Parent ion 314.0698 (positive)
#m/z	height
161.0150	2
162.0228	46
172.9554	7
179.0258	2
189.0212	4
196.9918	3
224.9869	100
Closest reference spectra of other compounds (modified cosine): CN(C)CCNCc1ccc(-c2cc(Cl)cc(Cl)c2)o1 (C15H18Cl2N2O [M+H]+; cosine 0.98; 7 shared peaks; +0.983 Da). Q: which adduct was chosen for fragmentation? [M+H]+. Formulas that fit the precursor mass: C7H14F3NO9 (+1.5 ppm), C15H17Cl2NO2 (-3.5 ppm), C9H14F2N3O5P (-4.4 ppm); 30 CHNOPSFCl formulas within 5 ppm. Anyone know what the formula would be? C15H17Cl2NO2. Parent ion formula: C15H18Cl2NO2+. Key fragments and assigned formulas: 224.9869 C11H7Cl2O+, 162.0228 C10H7Cl+. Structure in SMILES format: CC(C)(CO)NCc1ccc(-c2ccc(Cl)cc2Cl)o1. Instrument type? Orbitrap ID-X. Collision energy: stepped or merged NCE 15/20/60.
